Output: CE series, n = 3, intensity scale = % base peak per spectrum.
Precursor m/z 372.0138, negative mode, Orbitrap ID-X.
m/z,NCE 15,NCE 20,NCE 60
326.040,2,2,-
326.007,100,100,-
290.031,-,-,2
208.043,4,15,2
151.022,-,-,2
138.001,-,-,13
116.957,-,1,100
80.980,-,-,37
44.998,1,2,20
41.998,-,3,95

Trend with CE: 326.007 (C14H13ClNO2S2-) dominant early, 116.957 (C4H2ClS-) dominant late.
1. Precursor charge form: [M+HCOO]-
2. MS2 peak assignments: 326.007 C14H13ClNO2S2-, 208.043 C10H10NO2S-, 138.001 C6H4NOS-, 116.957 C4H2ClS-, 80.980 C4HS-, 41.998 CNO-
3. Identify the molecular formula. C14H14ClNO2S2
4. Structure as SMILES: Clc1ccc(C(=O)NCC2(O)CCCc3sccc32)s1
